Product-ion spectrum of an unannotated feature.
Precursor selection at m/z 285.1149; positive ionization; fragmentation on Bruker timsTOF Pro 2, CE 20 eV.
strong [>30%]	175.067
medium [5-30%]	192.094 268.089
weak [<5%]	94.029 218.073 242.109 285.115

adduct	[M+H]+
formula	C15H13FN4O
rdbe	11
groups	amide; benzene ring; pyrazole; aryl fluoride
smiles	O=C(NCc1ccn(-c2ccc(F)cc2)n1)c1ccc[nH]1
